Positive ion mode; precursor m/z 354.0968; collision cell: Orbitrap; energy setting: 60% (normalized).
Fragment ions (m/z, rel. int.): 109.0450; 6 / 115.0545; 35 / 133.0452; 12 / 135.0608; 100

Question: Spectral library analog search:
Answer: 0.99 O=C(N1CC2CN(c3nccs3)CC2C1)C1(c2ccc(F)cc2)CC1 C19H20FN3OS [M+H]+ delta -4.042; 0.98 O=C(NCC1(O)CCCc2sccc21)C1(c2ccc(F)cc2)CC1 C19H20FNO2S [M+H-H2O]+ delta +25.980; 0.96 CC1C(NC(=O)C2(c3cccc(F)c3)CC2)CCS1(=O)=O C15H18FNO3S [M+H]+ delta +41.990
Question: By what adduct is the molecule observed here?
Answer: [M+H-H2O]+
Question: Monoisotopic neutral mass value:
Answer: 371.0991
Question: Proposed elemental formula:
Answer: C20H18FNO3S
Question: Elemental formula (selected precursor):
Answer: C20H17FNO2S+
Question: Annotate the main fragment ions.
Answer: 135.0608 C9H8F+, 133.0452 C9H6F+, 115.0545 C9H7+, 109.0450 C7H6F+
Question: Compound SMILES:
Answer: O=C(NCC(O)c1ccc(-c2ccco2)s1)C1(c2ccc(F)cc2)CC1
